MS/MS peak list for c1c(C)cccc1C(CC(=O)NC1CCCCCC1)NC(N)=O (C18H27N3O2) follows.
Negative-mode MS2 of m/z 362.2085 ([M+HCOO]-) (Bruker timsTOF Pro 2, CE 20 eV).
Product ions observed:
# m/e|height
256.172|999
316.203|593
273.198|462
154.124|23
CCS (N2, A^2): 193.2
